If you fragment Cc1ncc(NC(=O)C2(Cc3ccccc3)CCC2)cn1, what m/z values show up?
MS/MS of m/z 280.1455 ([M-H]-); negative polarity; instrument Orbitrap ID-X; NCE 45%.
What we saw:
[41.9981, 25.6] <CNO-> / [55.0185, 4.3] / [81.0454, 6.6] <C4H5N2-> / [108.0563, 100.0] <C5H6N3-> / [174.0669, 5.9] <C9H8N3O-> / [237.0905, 3.5] <C14H11N3O-> / [252.1139, 38.6] <C15H14N3O-> / [280.1454, 5.0] <C17H18N3O->
